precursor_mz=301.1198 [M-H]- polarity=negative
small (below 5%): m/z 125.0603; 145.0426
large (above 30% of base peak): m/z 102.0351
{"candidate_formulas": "C16H18N2O4 (+1.4 ppm), C14H23O5P (-4.1 ppm), C9H23N2O7P (+9.2 ppm); 41 CHNOPSFCl formulas within 10 ppm", "formula": "C16H18N2O4", "precursor_ion": "C16H17N2O4-", "fragments": "125.0603 C7H9O2-; 102.0351 C7H4N-", "groups": "carboxylic acid, amide, nitrile, benzene ring", "smiles": "C(NC(=O)c1ccc(C#N)cc1)C(C(=O)O)C1CCOCC1", "instrument": "Bruker timsTOF Pro 2", "collision_energy": "60 eV", "ccs": "175.0"}
